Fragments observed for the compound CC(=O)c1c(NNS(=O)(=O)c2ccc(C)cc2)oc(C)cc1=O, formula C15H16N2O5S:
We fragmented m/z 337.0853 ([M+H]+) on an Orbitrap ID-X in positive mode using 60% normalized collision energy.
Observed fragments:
peak_mz: 43.0176; 54.0336; 65.0382; 69.0331; 85.0280; 91.0539; 109.0644; 119.0601; 124.0389; 125.0342; 140.0578; 143.0449; 144.0290; 165.0658; 166.0498; 168.0290
Abund: 13; 11; 12; 25; 42; 100; 43; 61; 12; 37; 12; 72; 16; 39; 31; 11
assignment: C2H3O+; -; C5H5+; -; -; C7H7+; C7H9O+; -; C6H6NO2+; -; C6H8N2O2+; -; -; C8H9N2O2+; C8H8NO3+; -
